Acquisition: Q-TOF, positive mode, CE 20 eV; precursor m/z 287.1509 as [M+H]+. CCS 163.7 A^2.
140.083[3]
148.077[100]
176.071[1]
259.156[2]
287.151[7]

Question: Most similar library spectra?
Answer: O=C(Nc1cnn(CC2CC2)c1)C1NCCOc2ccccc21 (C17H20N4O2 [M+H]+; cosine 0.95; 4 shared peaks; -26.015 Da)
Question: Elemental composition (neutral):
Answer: C15H18N4O2
Question: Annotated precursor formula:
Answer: C15H19N4O2+
Question: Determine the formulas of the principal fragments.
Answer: 148.077 C9H10NO+
Question: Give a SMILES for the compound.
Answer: CCn1cc(NC(=O)C2NCCOc3ccccc32)cn1
